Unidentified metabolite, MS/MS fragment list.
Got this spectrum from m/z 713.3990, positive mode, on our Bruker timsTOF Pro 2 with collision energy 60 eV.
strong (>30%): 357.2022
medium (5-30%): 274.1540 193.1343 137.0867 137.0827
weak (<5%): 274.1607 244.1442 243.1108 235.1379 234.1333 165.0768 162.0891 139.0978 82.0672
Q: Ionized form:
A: [2M+H]+
Q: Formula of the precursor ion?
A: C36H49N12O4+
Q: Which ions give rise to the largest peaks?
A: 357.2022 C18H25N6O2+; 193.1343 C11H17N2O+; 137.0827 C6H9N4+
Q: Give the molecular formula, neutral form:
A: C18H24N6O2
Q: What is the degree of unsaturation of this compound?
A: 10
Q: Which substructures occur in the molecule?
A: amide, methoxy, secondary amine, aniline nitrogen, benzene ring, piperazine
Q: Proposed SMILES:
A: COc1ccccc1N1CCN(C(=O)C2Cn3c(C)nnc3CN2)CC1
